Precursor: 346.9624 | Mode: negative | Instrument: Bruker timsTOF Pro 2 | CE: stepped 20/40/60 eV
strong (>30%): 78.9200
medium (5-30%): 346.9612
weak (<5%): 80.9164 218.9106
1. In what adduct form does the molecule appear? [M-H]-
2. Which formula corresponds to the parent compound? C10H10BrFN4O2S
3. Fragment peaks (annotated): 218.9106 C6H4BrO2S-, 78.9200 Br-
4. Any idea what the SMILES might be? O=S(=O)(NCc1ncnn1C)c1c(F)cccc1Br
